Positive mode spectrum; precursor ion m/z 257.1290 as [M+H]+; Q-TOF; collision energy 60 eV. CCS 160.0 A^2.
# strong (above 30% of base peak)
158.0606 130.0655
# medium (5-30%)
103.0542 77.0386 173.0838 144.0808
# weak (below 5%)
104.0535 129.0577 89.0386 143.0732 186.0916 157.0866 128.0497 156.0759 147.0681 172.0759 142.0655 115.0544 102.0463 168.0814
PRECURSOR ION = C15H17N2O2+
FRAGMENTS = 173.0838 C11H11NO+; 158.0606 C10H8NO+; 144.0808 C10H10N+; 130.0655 C9H8N+; 77.0386 C6H5+
DIAGNOSTIC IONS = 77.0386 = phenyl
FORMULA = C15H16N2O2
GROUPS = amide; methoxy; benzene ring; pyridine
SMILES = O(C)c1ccc2nc(C)cc(C(=O)NC3CC3)c2c1
